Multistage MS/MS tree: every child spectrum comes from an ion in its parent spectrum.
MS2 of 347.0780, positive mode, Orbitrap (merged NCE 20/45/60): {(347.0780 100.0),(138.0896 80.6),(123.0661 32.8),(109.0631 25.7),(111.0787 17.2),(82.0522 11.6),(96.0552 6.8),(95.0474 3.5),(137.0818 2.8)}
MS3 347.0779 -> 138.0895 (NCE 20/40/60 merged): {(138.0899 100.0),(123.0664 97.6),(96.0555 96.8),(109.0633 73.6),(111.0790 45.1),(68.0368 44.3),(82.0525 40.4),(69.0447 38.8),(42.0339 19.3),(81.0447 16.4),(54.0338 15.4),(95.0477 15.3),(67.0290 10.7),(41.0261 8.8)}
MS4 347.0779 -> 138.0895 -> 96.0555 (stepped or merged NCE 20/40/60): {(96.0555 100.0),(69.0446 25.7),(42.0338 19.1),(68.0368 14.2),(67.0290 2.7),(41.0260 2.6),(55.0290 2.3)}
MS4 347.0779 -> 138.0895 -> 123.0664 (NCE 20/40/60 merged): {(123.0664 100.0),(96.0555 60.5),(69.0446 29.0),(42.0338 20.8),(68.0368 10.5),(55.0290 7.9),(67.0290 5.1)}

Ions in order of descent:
C13H14F3N4O2S+ -(C7H4F3O2S)-> C6H10N4+ -(C2H4N)-> C4H6N3+
C13H14F3N4O2S+ -(C7H4F3O2S)-> C6H10N4+ -(CH3)-> C5H7N4+
How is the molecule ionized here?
[M+H]+
Molecular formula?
C13H13F3N4O2S
Candidate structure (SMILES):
CN(C)c1ncc(NS(=O)(=O)c2cccc(C(F)(F)F)c2)cn1
